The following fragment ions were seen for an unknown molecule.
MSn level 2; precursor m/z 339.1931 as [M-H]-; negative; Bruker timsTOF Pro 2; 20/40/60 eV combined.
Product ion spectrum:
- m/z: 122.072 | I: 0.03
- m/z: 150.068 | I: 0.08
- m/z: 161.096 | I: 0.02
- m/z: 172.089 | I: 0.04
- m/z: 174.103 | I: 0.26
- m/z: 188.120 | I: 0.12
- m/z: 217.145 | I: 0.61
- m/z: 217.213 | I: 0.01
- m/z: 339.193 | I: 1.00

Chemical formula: C18H24N6O
What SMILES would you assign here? Cc1[nH]nc(C(=O)N2CC(c3nc(C4CC4)n[nH]3)C(C3CC3)C2)c1C
